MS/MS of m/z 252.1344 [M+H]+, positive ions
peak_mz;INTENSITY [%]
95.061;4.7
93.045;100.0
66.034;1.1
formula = C12H17N3O3
smiles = CCC(C)N(CC(=O)O)C(=O)c1ccnc(C)n1
instrument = Bruker timsTOF Pro 2
collision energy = 60 eV
ccs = 155.4
